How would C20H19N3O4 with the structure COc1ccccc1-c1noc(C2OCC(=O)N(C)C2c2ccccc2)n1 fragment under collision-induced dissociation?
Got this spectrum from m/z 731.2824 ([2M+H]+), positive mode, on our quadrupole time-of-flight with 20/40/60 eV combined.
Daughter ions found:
{"mz_array": [91.0552, 132.0811, 149.0715, 175.0506, 190.0866, 366.1459],
 "intensity_array": [5, 15, 3, 2, 100, 79],
 "annotation": ["C7H7+", "C9H10N+", "C8H9N2O+", "C9H7N2O2+", "C11H12NO2+", "C20H20N3O4+"]}
CCS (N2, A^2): 259.5
